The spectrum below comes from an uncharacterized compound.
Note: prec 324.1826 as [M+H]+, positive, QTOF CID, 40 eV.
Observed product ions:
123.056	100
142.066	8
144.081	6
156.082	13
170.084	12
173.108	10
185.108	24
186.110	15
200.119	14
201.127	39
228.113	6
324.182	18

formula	C18H21N5O
smiles	Cc1nn(C)cc1C(=O)NCc1cc(N(C)C)nc2ccccc12
